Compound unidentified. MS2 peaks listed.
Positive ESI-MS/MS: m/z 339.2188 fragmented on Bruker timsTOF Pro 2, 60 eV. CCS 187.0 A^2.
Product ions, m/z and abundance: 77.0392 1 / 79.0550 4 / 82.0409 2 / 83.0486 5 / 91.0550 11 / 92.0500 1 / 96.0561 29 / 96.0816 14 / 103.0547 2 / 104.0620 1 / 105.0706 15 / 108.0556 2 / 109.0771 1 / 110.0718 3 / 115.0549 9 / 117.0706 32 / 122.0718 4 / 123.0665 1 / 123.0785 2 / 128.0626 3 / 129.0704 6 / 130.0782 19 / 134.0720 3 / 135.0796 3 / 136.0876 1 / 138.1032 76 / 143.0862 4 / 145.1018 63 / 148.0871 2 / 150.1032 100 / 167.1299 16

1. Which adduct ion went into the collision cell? [M+H]+
2. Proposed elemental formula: C20H26N4O
3. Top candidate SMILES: O=C(Cc1ccc2c(c1)CCCC2)NCc1nnc2n1CCCCC2
